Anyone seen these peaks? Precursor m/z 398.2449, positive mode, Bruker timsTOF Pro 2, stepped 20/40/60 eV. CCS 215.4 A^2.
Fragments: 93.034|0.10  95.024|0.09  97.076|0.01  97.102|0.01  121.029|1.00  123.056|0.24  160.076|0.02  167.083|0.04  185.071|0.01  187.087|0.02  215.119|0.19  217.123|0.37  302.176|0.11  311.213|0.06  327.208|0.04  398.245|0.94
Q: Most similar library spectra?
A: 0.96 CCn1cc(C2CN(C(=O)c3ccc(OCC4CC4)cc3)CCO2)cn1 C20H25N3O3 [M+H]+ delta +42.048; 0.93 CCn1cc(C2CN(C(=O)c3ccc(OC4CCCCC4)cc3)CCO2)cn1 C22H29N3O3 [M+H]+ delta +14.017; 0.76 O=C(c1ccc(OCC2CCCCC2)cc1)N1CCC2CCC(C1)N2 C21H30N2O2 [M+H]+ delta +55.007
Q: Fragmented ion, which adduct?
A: [M+H]+
Q: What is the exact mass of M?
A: 397.2365
Q: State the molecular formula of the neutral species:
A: C23H31N3O3
Q: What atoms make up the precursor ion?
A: C23H32N3O3+
Q: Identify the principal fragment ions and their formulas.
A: 302.176 C18H24NO3+; 217.123 C14H17O2+; 123.056 C6H7N2O+; 121.029 C7H5O2+; 93.034 C6H5O+
Q: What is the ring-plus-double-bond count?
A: 10
Q: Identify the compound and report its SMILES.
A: CCn1cc(C2CN(C(=O)c3ccc(OCC4CCCCC4)cc3)CCO2)cn1
